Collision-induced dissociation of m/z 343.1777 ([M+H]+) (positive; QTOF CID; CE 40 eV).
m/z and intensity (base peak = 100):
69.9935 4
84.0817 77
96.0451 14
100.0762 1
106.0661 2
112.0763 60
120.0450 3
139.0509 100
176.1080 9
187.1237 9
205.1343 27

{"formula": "C18H22N4O3", "smiles": "C(=O)(Nc1ccccc1)C1CCCN(C(=O)Nc2nc(C)c(C)o2)C1"}
